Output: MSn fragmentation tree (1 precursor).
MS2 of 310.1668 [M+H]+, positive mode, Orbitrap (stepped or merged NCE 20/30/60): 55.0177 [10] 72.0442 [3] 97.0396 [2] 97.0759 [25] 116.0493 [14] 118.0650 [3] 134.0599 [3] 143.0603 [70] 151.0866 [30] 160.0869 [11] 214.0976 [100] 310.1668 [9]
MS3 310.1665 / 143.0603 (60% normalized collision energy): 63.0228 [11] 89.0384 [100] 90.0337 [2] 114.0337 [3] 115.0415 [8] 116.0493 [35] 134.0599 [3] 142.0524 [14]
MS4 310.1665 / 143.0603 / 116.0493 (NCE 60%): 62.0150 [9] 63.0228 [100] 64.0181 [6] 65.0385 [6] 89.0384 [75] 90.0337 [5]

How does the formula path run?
C17H20N5O+, minus C8H13N3O gives C9H7N2+, minus CHN gives C8H6N+
Q: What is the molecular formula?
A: C17H19N5O
Q: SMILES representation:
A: Cc1cc(C)n(CCC(=O)NN=Cc2c[nH]c3ccccc23)n1
